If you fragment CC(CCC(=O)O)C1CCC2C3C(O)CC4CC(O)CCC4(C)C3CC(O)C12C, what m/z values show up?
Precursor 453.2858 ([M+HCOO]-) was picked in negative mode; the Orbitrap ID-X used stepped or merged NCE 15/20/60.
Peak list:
289.2160	4	C19H29O2-
325.2524	2	C23H33O-
343.2624	8	C23H35O2-
363.2889	3	C23H39O3-
407.2786	100	C24H39O5-
